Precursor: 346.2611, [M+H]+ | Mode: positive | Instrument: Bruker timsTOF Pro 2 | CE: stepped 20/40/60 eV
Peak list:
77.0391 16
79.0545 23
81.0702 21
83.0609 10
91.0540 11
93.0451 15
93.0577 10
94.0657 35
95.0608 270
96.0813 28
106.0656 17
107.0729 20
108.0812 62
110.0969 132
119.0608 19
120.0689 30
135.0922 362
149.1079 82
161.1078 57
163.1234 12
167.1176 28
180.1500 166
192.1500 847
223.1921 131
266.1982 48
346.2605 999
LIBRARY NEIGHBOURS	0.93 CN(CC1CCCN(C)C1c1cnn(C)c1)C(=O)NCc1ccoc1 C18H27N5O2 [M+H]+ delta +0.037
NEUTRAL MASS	345.2529
CANDIDATE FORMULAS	C16H32FN5O2 (-0.5 ppm), C18H36ClN3O (-2.5 ppm), C19H31N5O (+2.8 ppm), C14H31F4N5 (+6.6 ppm), C18H35NO5 (+6.7 ppm); 8 CHNOPSFCl formulas within 10 ppm
FORMULA	C19H31N5O
FRAGMENTS	192.1500 C11H18N3+, 135.0922 C8H11N2+, 95.0608 C5H7N2+
GROUPS	tertiary amine; urea; piperidine; pyrazole
SMILES	CN(CC1CCCN(C)C1c1cnn(C)c1)C(=O)NC1C=CCCC1
NAME	1-(cyclohex-2-en-1-yl)-3-methyl-3-{[(2R,3S)-1-methyl-2-(1-methyl-1H-pyrazol-4-yl)piperidin-3-yl]methyl}urea
